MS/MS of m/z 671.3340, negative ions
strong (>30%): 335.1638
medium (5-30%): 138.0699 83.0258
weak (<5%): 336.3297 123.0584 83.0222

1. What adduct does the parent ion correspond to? [2M-H]-
2. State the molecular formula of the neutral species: C15H21FN6O2
3. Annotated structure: CCc1cc(C(=O)NCC2CC(F)CN2Cc2noc(C)n2)[nH]n1
4. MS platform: Bruker timsTOF Pro 2
5. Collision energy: 20/40/60 eV combined
6. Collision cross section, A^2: 247.2
